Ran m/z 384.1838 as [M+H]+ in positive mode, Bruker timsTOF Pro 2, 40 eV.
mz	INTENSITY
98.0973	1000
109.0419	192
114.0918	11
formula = C20H22FN5O2
smiles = Cn1cc(-c2nc(C3CCCCCN3C(=O)Cc3ccccc3F)no2)cn1
